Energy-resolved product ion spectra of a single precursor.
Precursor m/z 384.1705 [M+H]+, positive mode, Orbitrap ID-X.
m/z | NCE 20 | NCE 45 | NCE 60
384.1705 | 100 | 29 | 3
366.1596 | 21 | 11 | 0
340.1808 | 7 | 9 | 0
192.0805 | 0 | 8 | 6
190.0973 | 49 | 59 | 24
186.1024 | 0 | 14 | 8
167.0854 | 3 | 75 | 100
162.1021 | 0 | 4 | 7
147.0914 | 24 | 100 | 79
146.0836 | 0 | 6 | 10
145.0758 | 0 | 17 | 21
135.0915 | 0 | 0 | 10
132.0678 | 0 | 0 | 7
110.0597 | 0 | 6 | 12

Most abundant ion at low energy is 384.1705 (C24H22N3O2+); at high energy it is 167.0854 (C13H11+).
Question: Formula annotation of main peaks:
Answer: 366.1596 C24H20N3O+; 190.0973 C10H12N3O+; 186.1024 C11H12N3+; 167.0854 C13H11+; 147.0914 C9H11N2+; 146.0836 C9H10N2+; 145.0758 C9H9N2+
Question: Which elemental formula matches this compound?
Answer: C24H21N3O2
Question: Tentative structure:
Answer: Cc1nc2cccc(C)n2c(=O)c1NC(=O)Cc1ccc(-c2ccccc2)cc1
